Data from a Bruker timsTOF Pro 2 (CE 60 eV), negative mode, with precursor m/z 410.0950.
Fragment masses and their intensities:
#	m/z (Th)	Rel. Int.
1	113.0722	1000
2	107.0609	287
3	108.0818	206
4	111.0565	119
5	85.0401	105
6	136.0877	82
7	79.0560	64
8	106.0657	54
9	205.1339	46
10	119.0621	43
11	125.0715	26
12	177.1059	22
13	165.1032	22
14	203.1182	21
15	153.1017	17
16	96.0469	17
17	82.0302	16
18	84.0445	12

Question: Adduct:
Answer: [M-H]-
Question: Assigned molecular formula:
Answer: C16H21N5O4S2
Question: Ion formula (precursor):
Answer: C16H20N5O4S2-
Question: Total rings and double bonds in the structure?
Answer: 9
Question: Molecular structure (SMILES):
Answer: C#CCCC1(CCNC(=O)C2CCCN2S(=O)(=O)c2sc(=O)[nH]c2C)N=N1
